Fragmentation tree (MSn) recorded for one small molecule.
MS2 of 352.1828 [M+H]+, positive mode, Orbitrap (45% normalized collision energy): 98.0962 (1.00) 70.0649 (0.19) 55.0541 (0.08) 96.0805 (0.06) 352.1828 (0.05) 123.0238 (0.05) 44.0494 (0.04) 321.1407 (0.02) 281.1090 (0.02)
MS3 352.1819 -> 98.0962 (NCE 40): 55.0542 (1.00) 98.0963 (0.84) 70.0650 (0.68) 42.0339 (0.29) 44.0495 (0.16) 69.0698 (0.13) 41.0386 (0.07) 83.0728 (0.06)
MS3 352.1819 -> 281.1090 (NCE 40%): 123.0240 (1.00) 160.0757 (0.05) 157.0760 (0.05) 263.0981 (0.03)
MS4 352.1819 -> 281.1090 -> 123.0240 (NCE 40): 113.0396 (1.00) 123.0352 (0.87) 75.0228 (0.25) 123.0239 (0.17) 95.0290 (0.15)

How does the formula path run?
C21H23FN3O+ -(C15H11FN2O)-> C6H12N+
C21H23FN3O+ -(C4H9N)-> C17H14FN2O+ -(C10H10N2)-> C7H4FO+
formula: C21H22FN3O
class: Indoles and derivatives / Indoles
smiles: O=C(Nc1ccc2[nH]cc(C3CCN(C)CC3)c2c1)c1ccc(F)cc1
